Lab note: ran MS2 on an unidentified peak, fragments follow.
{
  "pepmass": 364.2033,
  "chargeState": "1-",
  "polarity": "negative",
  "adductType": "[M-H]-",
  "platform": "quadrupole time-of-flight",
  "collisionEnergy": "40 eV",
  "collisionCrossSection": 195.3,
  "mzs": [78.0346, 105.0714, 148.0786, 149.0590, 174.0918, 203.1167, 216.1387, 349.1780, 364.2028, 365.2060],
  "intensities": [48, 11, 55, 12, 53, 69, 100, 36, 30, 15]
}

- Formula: C22H27N3O2
- Proposed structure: Cc1cc(C)cc(C(=O)N2CCCC(C(=O)NC(C)c3ccncc3)C2)c1
- Library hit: 1-(3,5-dimethylbenzoyl)-N-[1-(pyridin-4-yl)ethyl]piperidine-3-carboxamide
